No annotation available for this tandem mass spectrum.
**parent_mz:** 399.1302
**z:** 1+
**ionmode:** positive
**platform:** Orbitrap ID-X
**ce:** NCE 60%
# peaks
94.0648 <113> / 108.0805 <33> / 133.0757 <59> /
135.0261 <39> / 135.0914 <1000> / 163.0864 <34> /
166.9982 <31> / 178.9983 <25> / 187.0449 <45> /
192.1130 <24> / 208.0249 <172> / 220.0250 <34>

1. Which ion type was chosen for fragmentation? [M+H]+
2. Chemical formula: C20H22N4OS2
3. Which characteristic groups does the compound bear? amide, thiophene, pyrazole, thiazole
4. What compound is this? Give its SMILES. Cc1nc(-c2cc3c(s2)CCN(C(=O)C2CCc4cnn(C)c4C2)C3)cs1
